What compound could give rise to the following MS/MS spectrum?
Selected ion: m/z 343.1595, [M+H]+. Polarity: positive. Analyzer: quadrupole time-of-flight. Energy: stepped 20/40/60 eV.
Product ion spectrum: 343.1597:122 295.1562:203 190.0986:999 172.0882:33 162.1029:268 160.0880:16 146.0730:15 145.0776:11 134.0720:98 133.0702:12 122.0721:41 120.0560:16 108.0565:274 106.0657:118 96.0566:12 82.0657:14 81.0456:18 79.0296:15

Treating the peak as [M+H]+ leaves a neutral of 343.1595 - 1.0073 = 342.1522 Da.
Only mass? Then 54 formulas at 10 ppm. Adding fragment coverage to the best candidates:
C15H23FN4O2S -1.0 ppm, 100%
C18H22N4OS +2.3 ppm, 100%
C10H18N10O4 +2.8 ppm, 100%
C15H20F2N4O3 +5.5 ppm, 100%
Fragment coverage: C18H22N4OS equals C10H18N10O4. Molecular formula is C18H22N4OS (+2.3 ppm, RDBE 10).
Fragment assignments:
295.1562 C17H19N4O+, loss of methanethiol (CH4S)
190.0986 C10H12N3O+, loss of C8H11NS
172.0882 C10H10N3+, loss of C8H13NOS
162.1029 C9H12N3+, loss of C9H11NOS
134.0720 C7H8N3+, loss of C11H15NOS
122.0721 C6H8N3+, loss of C12H15NOS
108.0565 C5H6N3+, loss of C13H17NOS
106.0657 C7H8N+, loss of C11H15N3OS
Matched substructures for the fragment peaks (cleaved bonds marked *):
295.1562 *Cc1ccc(NC(=O)C2CCN(c3cnccn3)CC2)cc1
190.0986 *C(=O)C1CCN(c2cnccn2)CC1
162.1029 *C1CCN(c2cnccn2)CC1
106.0657 *Cc1ccc(N*)cc1
Candidate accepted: CSCc1ccc(NC(=O)C2CCN(c3cnccn3)CC2)cc1, C18H22N4OS.
